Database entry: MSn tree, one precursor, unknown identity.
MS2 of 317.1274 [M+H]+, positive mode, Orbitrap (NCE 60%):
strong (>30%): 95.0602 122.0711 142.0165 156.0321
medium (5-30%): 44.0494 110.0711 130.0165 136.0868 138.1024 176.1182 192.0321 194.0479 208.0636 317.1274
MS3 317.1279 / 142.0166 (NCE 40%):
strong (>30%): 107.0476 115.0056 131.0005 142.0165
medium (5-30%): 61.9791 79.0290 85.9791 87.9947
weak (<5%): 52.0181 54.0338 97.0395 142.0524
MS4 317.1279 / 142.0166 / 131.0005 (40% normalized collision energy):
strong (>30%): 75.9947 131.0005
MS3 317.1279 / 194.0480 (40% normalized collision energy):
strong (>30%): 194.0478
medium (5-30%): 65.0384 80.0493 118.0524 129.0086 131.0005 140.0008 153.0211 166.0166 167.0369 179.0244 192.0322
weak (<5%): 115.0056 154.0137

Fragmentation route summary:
C15H18ClN6+, minus C10H13N3 gives C5H5ClN3+
C15H18ClN6+, minus C6H9N3 gives C9H9ClN3+
{"formula": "C15H17ClN6", "smiles": "Cc1ccc(N2CC3CN(c4ncc(Cl)cn4)CC3C2)nn1"}
